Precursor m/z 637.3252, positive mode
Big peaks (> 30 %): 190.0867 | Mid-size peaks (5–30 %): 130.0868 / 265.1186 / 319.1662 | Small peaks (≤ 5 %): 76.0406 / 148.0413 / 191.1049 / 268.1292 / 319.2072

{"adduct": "[2M+H]+", "neutral_mass": "318.1580", "formula": "C17H22N2O4", "precursor_ion": "C34H45N4O8+", "smiles": "CC(C)C(NC(=O)COCC1CC1)c1ccc2[nH]c(=O)oc2c1", "name": "2-(cyclopropylmethoxy)-N-[2-methyl-1-(2-oxo-2,3-dihydro-1,3-benzoxazol-6-yl)propyl]acetamide", "instrument": "Bruker timsTOF Pro 2", "collision_energy": "40 eV", "ccs": "255.1"}
